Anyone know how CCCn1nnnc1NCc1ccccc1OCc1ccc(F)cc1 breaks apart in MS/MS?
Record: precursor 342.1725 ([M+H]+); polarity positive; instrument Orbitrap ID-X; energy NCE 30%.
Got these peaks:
107.0488  7 [C7H7O+], 109.0445  100 [C7H6F+], 236.1308  15, 342.1721  3 [C18H21FN5O+]
